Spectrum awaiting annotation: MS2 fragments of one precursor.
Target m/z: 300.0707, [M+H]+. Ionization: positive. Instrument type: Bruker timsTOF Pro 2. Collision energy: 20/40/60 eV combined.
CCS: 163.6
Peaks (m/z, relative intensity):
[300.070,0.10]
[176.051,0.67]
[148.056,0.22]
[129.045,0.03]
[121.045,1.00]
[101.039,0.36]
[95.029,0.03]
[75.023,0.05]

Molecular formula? C13H14FNO4S. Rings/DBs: 7. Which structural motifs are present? methoxy; benzene ring; aryl fluoride. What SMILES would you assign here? COCCS(=O)(=O)Cc1coc(-c2ccc(F)cc2)n1.
